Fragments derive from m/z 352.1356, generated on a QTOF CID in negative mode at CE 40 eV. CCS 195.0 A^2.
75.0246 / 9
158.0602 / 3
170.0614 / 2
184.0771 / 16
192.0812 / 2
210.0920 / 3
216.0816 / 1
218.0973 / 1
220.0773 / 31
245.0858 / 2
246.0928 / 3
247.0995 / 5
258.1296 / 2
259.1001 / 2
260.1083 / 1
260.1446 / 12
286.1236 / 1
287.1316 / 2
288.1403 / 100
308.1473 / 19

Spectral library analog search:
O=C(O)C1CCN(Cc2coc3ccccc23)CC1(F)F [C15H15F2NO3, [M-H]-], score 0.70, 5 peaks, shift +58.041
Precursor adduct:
[M-H]-
Neutral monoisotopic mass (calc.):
353.1427
Formula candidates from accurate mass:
C13H22ClF2N5O2 (-0.4 ppm), C21H20FNO3 (+0.4 ppm), C24H19NO2 (+3.7 ppm), C14H23N7S2 (-7.8 ppm); 62 CHNOPSFCl formulas within 10 ppm
From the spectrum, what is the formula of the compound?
C21H20FNO3
Neutral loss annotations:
CO2 (carbon dioxide) to 308.1473
Groups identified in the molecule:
carboxylic acid; amide; benzene ring; pyrrolidine; aryl fluoride
Common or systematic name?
3-fluoro-4-{3-phenyl-octahydrocyclopenta[b]pyrrole-1-carbonyl}benzoic acid
Best-matching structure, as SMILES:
O=C(O)c1ccc(C(=O)N2CC(c3ccccc3)C3CCCC32)c(F)c1
